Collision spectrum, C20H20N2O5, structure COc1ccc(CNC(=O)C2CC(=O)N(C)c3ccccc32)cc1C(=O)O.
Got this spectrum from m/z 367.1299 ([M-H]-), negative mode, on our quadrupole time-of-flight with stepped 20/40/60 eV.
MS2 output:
strong (>30%): 323.1405
medium (5-30%): 130.0662 158.0614 160.0770 186.0565 203.0830 293.1299 367.1309
weak (<5%): 103.0551 119.0506 132.0816
Ion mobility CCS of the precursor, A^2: 182.6
